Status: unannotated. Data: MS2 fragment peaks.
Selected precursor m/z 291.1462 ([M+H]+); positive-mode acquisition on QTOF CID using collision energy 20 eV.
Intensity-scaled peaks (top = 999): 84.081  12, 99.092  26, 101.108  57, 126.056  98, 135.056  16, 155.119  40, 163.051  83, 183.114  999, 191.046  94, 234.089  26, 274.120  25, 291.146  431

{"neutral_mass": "290.1379", "precursor_ion": "C14H19N4O3+", "fragments": "191.046 C9H7N2O3+; 163.051 C8H7N2O2+; 155.119 C8H15N2O+; 101.108 C5H13N2+", "formula": "C14H18N4O3", "rdbe": "8", "groups": "amide; secondary amine; piperazine; furan", "smiles": "n1c(-c2ccoc2)noc1CCC(=O)N1CCNCC1C"}
